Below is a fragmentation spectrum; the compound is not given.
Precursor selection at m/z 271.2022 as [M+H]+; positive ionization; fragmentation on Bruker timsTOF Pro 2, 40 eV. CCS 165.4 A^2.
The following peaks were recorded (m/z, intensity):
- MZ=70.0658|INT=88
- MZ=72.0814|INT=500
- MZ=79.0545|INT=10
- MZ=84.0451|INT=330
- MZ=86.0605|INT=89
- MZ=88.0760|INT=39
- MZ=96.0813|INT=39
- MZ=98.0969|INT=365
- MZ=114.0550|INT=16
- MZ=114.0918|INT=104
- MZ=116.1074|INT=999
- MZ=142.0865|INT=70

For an [M+H]+ ion, the uncharged species has mass 271.2022 - 1.0073 = 270.1949 Da.
Formula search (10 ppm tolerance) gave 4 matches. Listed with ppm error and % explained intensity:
C14H26N2O3 +2.1 ppm, 100%
C12H23FN6 -7.0 ppm, 97%
C7H23FN8O2 +7.9 ppm, 58%
C14H26F4 -7.9 ppm, 0%
The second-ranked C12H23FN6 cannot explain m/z 142.0865, whereas C14H26N2O3 assigns it as C7H12NO2+.
Best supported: C14H26N2O3, mass error +2.1 ppm, RDBE 3.
Explaining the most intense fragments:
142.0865 C7H12NO2+, loss of C7H15NO
116.1074 C6H14NO+, loss of C8H13NO2
114.0918 C6H12NO+, loss of C8H15NO2
98.0969 C6H12N+, loss of C8H15NO3
96.0813 C6H10N+, loss of C8H17NO3
86.0605 C4H8NO+, loss of C10H19NO2
84.0451 C4H6NO+, loss of C10H21NO2
72.0814 C4H10N+, loss of C10H17NO3
70.0658 C4H8N+, loss of C10H19NO3
We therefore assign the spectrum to CC(C)OC1CC(NC(=O)N2CCCOC(C)C2)C1, a compound of formula C14H26N2O3.
